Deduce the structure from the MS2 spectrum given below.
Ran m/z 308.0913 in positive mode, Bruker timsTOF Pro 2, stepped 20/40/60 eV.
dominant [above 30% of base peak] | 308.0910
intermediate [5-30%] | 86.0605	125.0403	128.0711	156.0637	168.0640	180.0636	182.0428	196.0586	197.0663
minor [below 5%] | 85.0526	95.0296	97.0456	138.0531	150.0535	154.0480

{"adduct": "[M+H]+", "formula": "C13H13F4NO3", "smiles": "O=C(COc1ccccc1F)N1CCC(O)(C(F)(F)F)C1", "name": "2-(2-fluorophenoxy)-1-[3-hydroxy-3-(trifluoromethyl)pyrrolidin-1-yl]ethan-1-one"}
